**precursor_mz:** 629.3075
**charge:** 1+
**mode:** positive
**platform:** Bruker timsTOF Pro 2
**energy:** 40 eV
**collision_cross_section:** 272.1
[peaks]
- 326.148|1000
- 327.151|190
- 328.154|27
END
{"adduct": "[2M+Na]+", "formula": "C16H21N3O3", "fragments": "326.148 C16H21N3NaO3+"}
